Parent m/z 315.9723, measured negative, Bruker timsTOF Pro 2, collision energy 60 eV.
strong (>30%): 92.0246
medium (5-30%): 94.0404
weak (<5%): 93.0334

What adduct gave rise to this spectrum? [M-H]-
Formulas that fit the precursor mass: C11H9Cl2N3O2S (+1.0 ppm), C7H7ClF3N5S2 (+3.9 ppm), C12H7ClF2NO3P (-7.7 ppm), C6H11ClF3NO4S2 (+8.1 ppm), C10H6ClFN3O4P (+8.6 ppm); 63 CHNOPSFCl formulas within 10 ppm
Based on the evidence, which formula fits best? C11H9Cl2N3O2S
Formula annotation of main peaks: 94.0404 C4H4N3-; 92.0246 C4H2N3-
Please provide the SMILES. O=S(=O)(Cc1ccc(Cl)cc1Cl)Nc1ncccn1
